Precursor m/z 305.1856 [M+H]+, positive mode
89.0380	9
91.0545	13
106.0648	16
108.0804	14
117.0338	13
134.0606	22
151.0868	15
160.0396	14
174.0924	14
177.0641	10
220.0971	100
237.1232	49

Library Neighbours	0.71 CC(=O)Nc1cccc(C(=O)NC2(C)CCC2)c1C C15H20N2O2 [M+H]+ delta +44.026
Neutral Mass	304.1787
Candidate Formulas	C17H24N2O3 (-1.2 ppm), C14H25FN2O4 (-5.0 ppm), C15H23F3N2O (+6.8 ppm), C16H29ClO3 (-7.2 ppm); 15 CHNOPSFCl formulas within 10 ppm
Formula	C17H24N2O3
Rdbe	7
Groups	amide; benzene ring
Smiles	CCC(OC1CCCC1)C(=O)Nc1cc(C(N)=O)ccc1C
Instrument	Bruker timsTOF Pro 2
Collision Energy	stepped 20/40/60 eV
Ccs	181.3
